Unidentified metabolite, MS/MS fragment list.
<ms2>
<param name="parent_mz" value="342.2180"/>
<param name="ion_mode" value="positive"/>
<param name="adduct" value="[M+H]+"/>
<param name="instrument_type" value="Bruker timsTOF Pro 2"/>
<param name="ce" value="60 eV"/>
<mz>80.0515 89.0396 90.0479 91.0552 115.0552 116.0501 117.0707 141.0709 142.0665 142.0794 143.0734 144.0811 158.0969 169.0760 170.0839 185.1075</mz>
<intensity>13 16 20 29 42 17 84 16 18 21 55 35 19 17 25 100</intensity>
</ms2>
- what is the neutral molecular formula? C20H27N3O2
- Write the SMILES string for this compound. C1(C)C(C(=O)O)CCC(C)N1Cc1ccc(-n2nc(C)cc2C)cc1
